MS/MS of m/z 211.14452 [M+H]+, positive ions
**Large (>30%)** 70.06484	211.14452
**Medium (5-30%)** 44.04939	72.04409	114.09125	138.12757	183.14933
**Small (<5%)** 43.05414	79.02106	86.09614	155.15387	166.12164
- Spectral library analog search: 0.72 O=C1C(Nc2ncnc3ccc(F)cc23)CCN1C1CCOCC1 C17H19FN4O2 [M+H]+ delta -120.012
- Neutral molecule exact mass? 210.1368
- Give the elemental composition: C11H18N2O2
- So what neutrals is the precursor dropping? CO (carbon monoxide) to 183.14933
- Any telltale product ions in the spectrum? 86.09614 = leucine/isoleucine immonium; 70.06484 = pyrrolinium (proline/pyrrolidine immonium)
- NPClassifier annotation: Amino acids and Peptides > Small peptides > Dipeptides
- Which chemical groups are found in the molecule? lactam; piperazine; pyrrolidine
- Connectivity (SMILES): CC(C)CC1NC(=O)C2CCCN2C1=O
- Natural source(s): Streptomyces xiamenensis, Aspergillus fumigatus, Vibrio anguillarum, Trichoderma koningii and others
- Instrument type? Orbitrap ID-X
- Collision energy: NCE 20/30/60 merged
